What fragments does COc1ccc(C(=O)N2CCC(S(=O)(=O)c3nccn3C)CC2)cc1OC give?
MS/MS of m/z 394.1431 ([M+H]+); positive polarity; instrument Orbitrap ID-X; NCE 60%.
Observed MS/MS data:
**Short (<5%)** 137.0594 [C8H9O2+] / 109.0644 [C7H9O+]
**Medium (5-30%)** 155.0699 / 122.0359 / 95.0488 [C6H7O+] / 94.0410 / 79.0538 [C6H7+]
**Tall (>30%)** 165.0543 [C9H9O3+]
